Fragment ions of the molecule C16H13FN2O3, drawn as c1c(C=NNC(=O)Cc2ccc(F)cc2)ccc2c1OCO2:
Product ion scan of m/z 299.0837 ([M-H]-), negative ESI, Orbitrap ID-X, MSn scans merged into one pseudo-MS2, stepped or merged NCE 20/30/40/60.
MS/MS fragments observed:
41.0031,16[C2HO-]  65.0032,11  90.0349,6[C6H4N-]  115.0190,4[C8H3O-]  118.0298,33[C7H4NO-]  133.0407,5[C7H5N2O-]  134.0481,7[C7H6N2O-]  135.0250,100[C8H4FO-]  145.0407,5[C8H5N2O-]  146.0247,8[C8H4NO2-]  163.0506,14[C8H7N2O2-]  299.0825,35[C16H12FN2O3-]
